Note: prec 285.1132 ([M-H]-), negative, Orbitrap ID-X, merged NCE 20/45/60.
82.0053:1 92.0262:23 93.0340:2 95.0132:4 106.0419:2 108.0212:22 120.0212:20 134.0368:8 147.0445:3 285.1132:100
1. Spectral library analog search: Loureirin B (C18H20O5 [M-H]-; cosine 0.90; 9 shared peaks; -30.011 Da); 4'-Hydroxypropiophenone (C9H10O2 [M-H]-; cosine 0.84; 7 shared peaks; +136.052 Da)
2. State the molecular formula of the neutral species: C17H18O4
3. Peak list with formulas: 134.0368 C8H6O2-; 120.0212 C7H4O2-; 92.0262 C6H4O-
4. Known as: Cochinchinenin A
5. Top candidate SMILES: COc1cccc(OC)c1CCC(=O)c1ccc(O)cc1
